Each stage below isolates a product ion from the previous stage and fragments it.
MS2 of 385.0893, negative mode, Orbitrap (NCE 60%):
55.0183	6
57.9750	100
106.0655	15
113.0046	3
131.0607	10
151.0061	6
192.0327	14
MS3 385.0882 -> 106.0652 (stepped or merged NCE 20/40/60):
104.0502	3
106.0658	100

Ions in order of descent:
C19H18ClN4OS- -(C12H10ClN3OS)-> C7H8N-
- By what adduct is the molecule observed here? [M-H]-
- State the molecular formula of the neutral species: C19H19ClN4OS
- Predicted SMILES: Cc1ccc(NC(=O)C(C)Sc2nnc(C)n2-c2cccc(Cl)c2)cc1
